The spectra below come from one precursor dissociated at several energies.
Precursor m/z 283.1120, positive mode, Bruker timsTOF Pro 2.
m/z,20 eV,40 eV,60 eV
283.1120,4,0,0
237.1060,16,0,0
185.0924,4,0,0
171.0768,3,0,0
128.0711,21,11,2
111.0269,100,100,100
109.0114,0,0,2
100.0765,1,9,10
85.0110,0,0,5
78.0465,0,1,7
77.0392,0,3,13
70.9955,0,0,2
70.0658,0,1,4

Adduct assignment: [M+H]+. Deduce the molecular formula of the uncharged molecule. C13H18N2O3S. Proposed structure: Cc1ccsc1CNC(=O)CN1CCCC1C(=O)O. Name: 1-({[(3-methylthiophen-2-yl)methyl]carbamoyl}methyl)pyrrolidine-2-carboxylic acid.
